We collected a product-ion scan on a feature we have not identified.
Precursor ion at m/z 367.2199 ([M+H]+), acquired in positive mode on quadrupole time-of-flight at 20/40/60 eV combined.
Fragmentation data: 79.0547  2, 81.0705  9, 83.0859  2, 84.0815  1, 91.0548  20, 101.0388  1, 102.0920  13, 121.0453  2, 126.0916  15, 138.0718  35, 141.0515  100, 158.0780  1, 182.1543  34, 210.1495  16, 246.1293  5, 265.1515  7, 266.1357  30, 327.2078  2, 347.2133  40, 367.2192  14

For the [M+H]+ case the neutral comes to 367.2199 - 1.0073 = 366.2126 Da.
A 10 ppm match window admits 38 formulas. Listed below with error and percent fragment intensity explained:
C13H28F2N8S +0.1 ppm, 68%
C15H34N4O2S2 +0.8 ppm, 73%
C20H28F2N2O2 +2.0 ppm, 100%
C13H25F3N8O +6.2 ppm, 94%
C19H30N2O5 -7.8 ppm, 64%
Assigned: C20H28F2N2O2; ppm error +2.0; rings + double bonds 7.
Main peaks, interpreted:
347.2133 C20H28FN2O2+, loss of hydrogen fluoride (FH)
266.1357 C15H18F2NO+, loss of C5H11NO
210.1495 C12H20NO2+, loss of C8H9F2N
182.1543 C11H20NO+, loss of C9H9F2NO
141.0515 C8H7F2+, loss of C12H22N2O2
138.0718 C8H9FN+, loss of C12H20FNO2
126.0916 C7H12NO+, loss of C13H17F2NO
Assigned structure CC(C)(C)C(=O)NC1CCC(C(=O)NCc2ccc(C(F)F)cc2)CC1; molecular formula C20H28F2N2O2.
A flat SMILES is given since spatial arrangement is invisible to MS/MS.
